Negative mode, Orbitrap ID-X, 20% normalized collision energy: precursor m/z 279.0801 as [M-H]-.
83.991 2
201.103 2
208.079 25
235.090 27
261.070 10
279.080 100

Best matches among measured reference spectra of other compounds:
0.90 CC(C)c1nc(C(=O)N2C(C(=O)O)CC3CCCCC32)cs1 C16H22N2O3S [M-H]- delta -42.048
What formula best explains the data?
C13H16N2O3S
Assign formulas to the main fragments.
261.070 C13H13N2O2S-, 235.090 C12H15N2OS-, 208.079 C11H14NOS-
Neutral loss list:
H2O (water) to 261.070, CO2 (carbon dioxide) to 235.090
Number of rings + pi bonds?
7
Structure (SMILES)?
O=C(O)C1CC2CCCCC2N1C(=O)c1cscn1
